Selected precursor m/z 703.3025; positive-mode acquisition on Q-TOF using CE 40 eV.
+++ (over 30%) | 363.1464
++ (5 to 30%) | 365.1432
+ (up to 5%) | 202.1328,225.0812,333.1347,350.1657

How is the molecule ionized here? [2M+Na]+. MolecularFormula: C15H24N4O3S. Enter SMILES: Cc1cc(C)n(CC2CCCN2C(=O)CN2CCCS2(=O)=O)n1.
